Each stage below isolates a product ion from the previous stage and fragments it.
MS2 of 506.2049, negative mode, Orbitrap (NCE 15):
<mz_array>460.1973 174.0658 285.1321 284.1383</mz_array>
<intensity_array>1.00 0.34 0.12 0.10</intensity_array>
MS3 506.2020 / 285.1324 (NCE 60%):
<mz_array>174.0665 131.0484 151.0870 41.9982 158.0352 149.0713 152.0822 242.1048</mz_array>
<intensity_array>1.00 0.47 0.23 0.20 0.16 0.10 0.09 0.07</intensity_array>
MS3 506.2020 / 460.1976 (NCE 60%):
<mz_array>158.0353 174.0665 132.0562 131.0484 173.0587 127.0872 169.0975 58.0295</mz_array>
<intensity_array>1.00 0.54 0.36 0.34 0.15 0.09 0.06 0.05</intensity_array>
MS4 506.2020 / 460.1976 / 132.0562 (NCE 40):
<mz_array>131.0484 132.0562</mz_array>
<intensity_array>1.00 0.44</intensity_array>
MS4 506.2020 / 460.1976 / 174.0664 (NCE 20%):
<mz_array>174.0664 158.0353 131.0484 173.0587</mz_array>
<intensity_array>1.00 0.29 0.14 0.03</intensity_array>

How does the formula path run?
C26H28N5O6-, minus CH2O2 gives C25H26N5O4-, minus C18H20N2O4 gives C7H6N3-
C26H28N5O6-, minus CH2O2 gives C25H26N5O4-, minus C16H18N2O3 gives C9H8N3O-
adduct	[M+HCOO]-
formula	C25H27N5O4
smiles	CC(=O)Nc1ccc(CC(=O)N2CCCC(c3nc(-c4ccc(NC(C)=O)cc4)no3)C2)cc1
name	N-[4-(5-{1-[2-(4-ACETAMIDOPHENYL)ACETYL]PIPERIDIN-3-YL}-1,2,4-OXADIAZOL-3-YL)PHENYL]ACETAMIDE
